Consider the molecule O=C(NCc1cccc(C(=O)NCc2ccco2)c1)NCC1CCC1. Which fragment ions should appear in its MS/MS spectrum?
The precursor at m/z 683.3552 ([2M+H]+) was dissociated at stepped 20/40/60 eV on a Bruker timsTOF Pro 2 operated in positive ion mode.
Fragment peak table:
tall: 81.0335	245.1288	342.1812 | medium: 86.0963	231.1130	274.1558	683.3584
